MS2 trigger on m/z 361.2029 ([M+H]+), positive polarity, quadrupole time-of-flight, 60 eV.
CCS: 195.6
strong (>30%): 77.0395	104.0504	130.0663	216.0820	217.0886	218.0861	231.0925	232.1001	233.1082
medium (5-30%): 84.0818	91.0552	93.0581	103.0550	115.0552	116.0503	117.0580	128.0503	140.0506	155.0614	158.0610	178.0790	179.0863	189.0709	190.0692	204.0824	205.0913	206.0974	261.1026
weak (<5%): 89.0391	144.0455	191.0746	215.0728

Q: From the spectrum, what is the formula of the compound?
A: C22H24N4O
Q: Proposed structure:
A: Cc1ccccc1-c1nn(-c2ccccc2)cc1C(=O)NCC1CCCN1
